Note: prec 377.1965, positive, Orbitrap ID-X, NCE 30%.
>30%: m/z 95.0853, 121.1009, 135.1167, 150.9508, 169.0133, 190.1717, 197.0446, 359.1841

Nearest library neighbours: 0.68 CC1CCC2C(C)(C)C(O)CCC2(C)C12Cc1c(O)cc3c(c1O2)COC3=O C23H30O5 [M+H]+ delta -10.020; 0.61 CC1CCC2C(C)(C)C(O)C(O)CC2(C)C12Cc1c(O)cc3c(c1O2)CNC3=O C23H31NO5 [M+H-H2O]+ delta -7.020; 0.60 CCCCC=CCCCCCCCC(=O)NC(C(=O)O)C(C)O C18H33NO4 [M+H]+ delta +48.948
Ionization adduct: [M+H]+
Neutral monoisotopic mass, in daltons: 376.1886
Provide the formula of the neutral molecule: C21H28O6
Deduce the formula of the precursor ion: C21H29O6+
Characteristic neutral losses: H2O (water) to 359.1841
Identify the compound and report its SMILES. CC12CCC3C(C)(C)C(O)CCC3(C)C1Cc1c(oc(C(=O)O)cc1=O)O2
